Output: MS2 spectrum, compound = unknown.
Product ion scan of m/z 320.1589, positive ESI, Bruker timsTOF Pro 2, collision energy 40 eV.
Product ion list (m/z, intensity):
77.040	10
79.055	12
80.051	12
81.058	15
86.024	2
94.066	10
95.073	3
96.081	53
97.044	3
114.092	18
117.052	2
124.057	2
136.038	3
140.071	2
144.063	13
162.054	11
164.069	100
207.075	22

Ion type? [M+H]+. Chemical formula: C14H20F3N3O2. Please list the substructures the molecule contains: alcohol; secondary amine; urea; piperidine; pyrrolidine; trifluoromethyl. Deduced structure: O=C(NCC12CNCC1(C(F)(F)F)C2)N1CC(O)(C2CC2)C1.
